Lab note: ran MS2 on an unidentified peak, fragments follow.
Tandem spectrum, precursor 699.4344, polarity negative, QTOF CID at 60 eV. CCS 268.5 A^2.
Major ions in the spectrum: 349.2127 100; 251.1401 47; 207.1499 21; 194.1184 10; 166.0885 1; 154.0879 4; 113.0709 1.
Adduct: [2M-H]-
Neutral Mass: 350.2206
Precursor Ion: C38H59N4O8-
Fragments: 349.2127 C19H29N2O4-; 251.1401 C13H19N2O3-; 207.1499 C12H19N2O-; 194.1184 C11H16NO2-; 154.0879 C8H12NO2-
Formula: C19H30N2O4
Groups: carboxylic acid, amide, piperidine, pyrrolidine
Smiles: CC(C)(C)CC(=O)N1CCCC1C(=O)N1CCC2(CC1)CC2C(=O)O
